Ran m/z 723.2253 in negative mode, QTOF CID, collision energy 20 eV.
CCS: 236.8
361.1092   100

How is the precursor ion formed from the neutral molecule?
[2M-H]-
What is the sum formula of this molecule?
C15H18N6O3S
